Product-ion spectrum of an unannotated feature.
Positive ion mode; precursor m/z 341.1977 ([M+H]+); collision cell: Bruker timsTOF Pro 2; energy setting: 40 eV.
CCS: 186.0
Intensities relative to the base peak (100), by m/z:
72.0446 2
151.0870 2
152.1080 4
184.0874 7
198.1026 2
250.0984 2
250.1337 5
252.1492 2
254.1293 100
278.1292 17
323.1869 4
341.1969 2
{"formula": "C19H24N4O2", "smiles": "CN(C)C(=O)CC1(O)CCCN(c2ccnc(-c3ccccc3)n2)C1"}
